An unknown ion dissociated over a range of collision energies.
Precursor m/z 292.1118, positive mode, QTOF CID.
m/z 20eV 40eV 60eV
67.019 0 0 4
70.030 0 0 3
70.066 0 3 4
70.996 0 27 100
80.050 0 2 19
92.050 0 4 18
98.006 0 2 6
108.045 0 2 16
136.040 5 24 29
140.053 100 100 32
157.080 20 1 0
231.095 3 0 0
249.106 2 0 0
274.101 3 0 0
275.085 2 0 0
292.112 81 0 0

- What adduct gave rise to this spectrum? [M+H]+
- Candidate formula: C14H17N3O2S
- Elucidated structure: Cc1cc(=O)c(C(=O)NCc2csc(C(C)C)n2)c[nH]1
